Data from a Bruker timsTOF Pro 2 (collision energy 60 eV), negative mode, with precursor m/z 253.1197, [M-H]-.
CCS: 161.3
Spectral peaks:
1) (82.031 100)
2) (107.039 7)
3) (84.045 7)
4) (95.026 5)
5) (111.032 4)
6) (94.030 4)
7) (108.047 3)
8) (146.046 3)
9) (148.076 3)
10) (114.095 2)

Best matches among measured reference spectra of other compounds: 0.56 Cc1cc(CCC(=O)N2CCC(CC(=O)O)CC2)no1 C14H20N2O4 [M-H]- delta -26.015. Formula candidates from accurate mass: C12H18N2O4 (+1.3 ppm), C10H20F2N2OS (+2.1 ppm), C13H14N6 (-4.0 ppm), C10H15FN6O (-8.5 ppm), C12H18F4O (-9.5 ppm); 15 CHNOPSFCl formulas within 10 ppm. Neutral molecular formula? C12H18N2O4. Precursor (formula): C12H17N2O4-. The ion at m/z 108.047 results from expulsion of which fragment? C6H11NO3. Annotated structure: Cc1ncoc1C(=O)N(CC(=O)O)CC(C)(C)C. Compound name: 2-[N-(2,2-dimethylpropyl)-1-(4-methyl-1,3-oxazol-5-yl)formamido]acetic acid.
